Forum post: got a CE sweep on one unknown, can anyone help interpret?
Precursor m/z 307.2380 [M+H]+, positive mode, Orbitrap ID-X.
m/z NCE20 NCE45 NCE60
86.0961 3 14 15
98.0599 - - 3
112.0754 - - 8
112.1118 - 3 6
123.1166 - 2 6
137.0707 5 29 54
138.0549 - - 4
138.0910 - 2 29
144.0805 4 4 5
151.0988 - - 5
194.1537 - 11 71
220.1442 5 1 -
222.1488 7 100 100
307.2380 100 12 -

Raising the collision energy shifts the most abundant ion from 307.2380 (C18H31N2O2+) to 222.1488 (C13H20NO2+).
FRAGMENTS: 222.1488 C13H20NO2+; 194.1537 C12H20NO+; 138.0910 C8H12NO+; 86.0961 C5H12N+
FORMULA: C18H30N2O2
SMILES: C1(C)(C)C2(C)CCC1(C(=O)NCCN1CCCCC1)CC2=O
